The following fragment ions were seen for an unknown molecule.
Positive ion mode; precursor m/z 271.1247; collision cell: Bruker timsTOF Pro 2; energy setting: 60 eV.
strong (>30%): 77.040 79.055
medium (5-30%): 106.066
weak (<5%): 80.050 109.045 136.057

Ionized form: [M+H]+
Which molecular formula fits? C16H15FN2O
2D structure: CCc1cccc(C(=O)N2CCc3cc(F)ccc32)n1
